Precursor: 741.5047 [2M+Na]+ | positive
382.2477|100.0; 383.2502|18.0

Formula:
C21H33N3O2
Instrument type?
Bruker timsTOF Pro 2
Collision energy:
40 eV
CCS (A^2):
274.6
